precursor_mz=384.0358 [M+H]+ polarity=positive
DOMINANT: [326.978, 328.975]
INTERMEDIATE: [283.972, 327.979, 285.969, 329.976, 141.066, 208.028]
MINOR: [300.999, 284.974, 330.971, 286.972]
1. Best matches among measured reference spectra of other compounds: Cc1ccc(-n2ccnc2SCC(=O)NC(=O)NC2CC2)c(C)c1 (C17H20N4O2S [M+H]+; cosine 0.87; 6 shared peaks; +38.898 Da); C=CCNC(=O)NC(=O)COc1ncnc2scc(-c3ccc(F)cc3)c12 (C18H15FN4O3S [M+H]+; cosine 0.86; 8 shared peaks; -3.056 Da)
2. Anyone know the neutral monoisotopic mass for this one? 383.0277
3. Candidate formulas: C11H14F5NO4S2 (+0.2 ppm), C14H14ClN5O2S2 (+2.0 ppm), C12H13ClF6NO2P (+2.2 ppm), C10H12Cl2FN7O4 (-6.9 ppm), C12H13F3N3O4PS (-8.2 ppm); 180 CHNOPSFCl formulas within 10 ppm
4. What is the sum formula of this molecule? C14H14ClN5O2S2
5. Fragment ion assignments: 326.978 C11H8ClN4O2S2+; 300.999 C10H10ClN4OS2+; 283.972 C10H7ClN3OS2+; 141.066 C6H9N2O2+
6. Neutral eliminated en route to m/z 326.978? C3H7N
7. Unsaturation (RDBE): 10
8. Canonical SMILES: C=CCNC(=O)NC(=O)CSc1nnc(Nc2ccccc2Cl)s1
9. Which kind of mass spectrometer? Bruker timsTOF Pro 2
10. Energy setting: 20 eV
11. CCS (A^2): 189.6
